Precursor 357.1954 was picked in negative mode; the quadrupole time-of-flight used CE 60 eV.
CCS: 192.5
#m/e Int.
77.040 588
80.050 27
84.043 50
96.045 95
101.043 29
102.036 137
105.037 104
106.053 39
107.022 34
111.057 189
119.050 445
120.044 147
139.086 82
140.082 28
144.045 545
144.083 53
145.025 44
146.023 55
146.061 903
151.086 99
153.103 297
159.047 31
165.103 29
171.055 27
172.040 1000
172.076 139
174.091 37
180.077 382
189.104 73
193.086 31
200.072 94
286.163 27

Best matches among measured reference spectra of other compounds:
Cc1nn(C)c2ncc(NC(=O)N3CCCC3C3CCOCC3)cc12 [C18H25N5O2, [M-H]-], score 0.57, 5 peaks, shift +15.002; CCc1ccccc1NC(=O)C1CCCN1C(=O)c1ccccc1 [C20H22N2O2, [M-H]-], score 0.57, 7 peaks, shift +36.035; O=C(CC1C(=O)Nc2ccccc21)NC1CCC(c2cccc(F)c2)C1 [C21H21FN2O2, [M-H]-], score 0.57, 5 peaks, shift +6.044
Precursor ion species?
[M-H]-
So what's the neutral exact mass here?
358.2005
Possible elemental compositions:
C12H26N10OS (+4.2 ppm), C19H26N4O3 (+6.1 ppm), C13H31FN4O4S (-6.5 ppm), C15H30F3N2O2P (+8.3 ppm), C18H30O7 (+9.8 ppm); 42 CHNOPSFCl formulas within 10 ppm
What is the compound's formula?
C19H26N4O3
Structure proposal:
CCNC(=O)N1CCC(NC(=O)C2CCCN2C(=O)c2ccccc2)C1
